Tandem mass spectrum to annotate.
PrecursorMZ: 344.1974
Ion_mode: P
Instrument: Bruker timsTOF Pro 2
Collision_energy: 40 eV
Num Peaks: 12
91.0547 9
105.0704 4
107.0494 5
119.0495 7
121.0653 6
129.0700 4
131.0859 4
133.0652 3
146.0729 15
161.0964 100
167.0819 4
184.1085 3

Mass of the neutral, [M+H]+ basis: 344.1974 - 1.0073 = 343.1901 Da
Formula: C19H25N3O3, +1.5 ppm, RDBE 9 (one of 39 candidates at 10 ppm).
Major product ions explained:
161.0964 C11H13O+, loss of C8H13N3O2
146.0729 C8H8N3+, loss of C11H18O3
121.0653 C8H9O+, loss of C11H17N3O2; methoxybenzyl
119.0495 C8H7O+, loss of C11H19N3O2
91.0547 C7H7+, loss of C12H19N3O3; benzyl/tropylium
With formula C19H25N3O3, the structure that explains the spectrum is COc1ccc2c(c1)CC(NCC1CCC(c3nc(C)no3)O1)CC2.
